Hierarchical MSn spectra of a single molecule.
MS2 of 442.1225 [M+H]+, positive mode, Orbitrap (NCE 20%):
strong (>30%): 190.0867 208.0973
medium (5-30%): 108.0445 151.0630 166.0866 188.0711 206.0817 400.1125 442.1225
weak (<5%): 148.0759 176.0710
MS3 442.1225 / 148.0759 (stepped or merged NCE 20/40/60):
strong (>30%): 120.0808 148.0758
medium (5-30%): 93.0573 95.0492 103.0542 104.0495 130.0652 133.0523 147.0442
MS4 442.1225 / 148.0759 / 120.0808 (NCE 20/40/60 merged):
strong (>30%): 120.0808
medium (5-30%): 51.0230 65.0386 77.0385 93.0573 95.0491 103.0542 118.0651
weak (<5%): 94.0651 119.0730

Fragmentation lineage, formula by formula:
C19H19F3N3O6+, minus C10H9F3N2O5 gives C9H10NO+, minus CO gives C8H10N+
Q: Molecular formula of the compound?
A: C19H18F3N3O6
Q: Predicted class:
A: Benzenoids > Benzene and substituted derivatives > Anilides
Q: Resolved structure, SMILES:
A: CC(=O)Nc1ccc(OCC(C)(O)C(=O)Nc2ccc([N+](=O)[O-])c(C(F)(F)F)c2)cc1
Q: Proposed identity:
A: Andarine
